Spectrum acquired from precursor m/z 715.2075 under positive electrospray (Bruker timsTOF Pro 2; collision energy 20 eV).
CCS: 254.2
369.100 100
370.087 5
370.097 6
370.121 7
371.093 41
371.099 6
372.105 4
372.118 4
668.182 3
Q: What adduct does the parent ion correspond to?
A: [2M+Na]+
Q: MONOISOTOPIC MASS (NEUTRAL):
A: 346.1084
Q: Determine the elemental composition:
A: C18H19ClN2O3
